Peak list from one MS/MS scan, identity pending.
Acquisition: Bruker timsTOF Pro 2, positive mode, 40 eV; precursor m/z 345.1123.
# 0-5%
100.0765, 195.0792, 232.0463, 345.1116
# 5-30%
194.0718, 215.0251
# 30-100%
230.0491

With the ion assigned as [M+H]+, the free molecule has mass 345.1123 - 1.0073 = 344.1050.
A 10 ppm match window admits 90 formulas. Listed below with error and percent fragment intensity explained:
C15H16N6O2S -1.5 ppm, 89%
C17H17ClN4O2 +3.0 ppm, 97%
C12H22F2N2O3S2 +3.0 ppm, 92%
C16H17N4O3P +3.5 ppm, 100%
Although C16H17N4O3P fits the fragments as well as C17H17ClN4O2 does, the formula is C17H17ClN4O2 (+3.0 ppm, RDBE 11).
Peak-by-peak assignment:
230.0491 C12H9ClN3+, loss of C5H9NO2
194.0718 C12H8N3+, loss of C5H10ClNO2
Substructure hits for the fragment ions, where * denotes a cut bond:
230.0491 *CNc1c(C#N)cnc2c(Cl)cc(C)cc12
194.0718 *CNc1c(C#N)cnc2c(*)cc(C)cc12
Spectrum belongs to 8-chloro-6-methyl-4-{[2-(morpholin-4-yl)-2-oxoethyl]amino}quinoline-3-carbonitrile (C17H17ClN4O2); structure given as Clc1cc(C)cc2c(NCC(=O)N3CCOCC3)c(C#N)cnc12.
Closely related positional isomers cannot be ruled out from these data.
